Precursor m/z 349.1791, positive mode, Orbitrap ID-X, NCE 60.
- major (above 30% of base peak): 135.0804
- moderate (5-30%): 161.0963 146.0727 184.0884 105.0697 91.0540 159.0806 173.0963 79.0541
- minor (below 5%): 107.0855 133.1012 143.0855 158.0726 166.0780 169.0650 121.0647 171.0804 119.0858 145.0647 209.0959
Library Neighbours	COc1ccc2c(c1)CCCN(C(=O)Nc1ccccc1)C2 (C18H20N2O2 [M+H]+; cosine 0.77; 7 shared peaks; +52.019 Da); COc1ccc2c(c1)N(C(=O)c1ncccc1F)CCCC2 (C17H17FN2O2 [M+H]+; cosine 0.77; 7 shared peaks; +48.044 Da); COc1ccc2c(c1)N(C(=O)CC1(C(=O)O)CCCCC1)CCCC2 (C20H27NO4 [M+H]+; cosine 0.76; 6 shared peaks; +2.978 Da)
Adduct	[M+H]+
Neutral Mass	348.1725
Candidate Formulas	C23H24O3 (-2.1 ppm), C14H26FN4O3P (-2.4 ppm), C13H25ClF4N4 (+4.1 ppm); 28 CHNOPSFCl formulas within 5 ppm
Formula	C23H24O3
Name	Pentagamavunon-1
Smiles	Cc1cc(C=C2CCC(=Cc3cc(C)c(O)c(C)c3)C2=O)cc(C)c1O
